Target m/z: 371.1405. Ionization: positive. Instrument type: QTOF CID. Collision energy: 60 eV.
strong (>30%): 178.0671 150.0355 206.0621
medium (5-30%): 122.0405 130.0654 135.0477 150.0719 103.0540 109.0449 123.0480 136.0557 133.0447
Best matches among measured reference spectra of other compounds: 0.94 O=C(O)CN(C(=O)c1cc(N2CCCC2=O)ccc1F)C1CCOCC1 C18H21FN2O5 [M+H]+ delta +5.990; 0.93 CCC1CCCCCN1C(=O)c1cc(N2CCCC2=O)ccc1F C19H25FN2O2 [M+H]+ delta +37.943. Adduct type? [M+H]+. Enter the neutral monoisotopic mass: 370.1329. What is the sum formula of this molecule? C20H19FN2O4. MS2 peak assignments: 206.0621 C11H9FNO2+, 178.0671 C10H9FNO+, 150.0355 C8H5FNO+, 130.0654 C9H8N+, 122.0405 C7H5FN+. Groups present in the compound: carboxylic acid; amide; lactam; benzene ring; aryl fluoride. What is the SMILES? c1ccccc1CC(NC(=O)c1cc(N2CCCC2=O)ccc1F)C(=O)O.
